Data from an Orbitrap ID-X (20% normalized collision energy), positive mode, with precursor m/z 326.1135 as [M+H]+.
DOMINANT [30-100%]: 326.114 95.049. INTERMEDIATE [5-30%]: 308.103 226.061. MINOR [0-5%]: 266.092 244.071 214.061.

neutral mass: 325.1063
formula: C17H15N3O4
smiles: Cc1ccc(CC(=O)Nc2cccc(-n3ccc(C(=O)O)n3)c2)o1
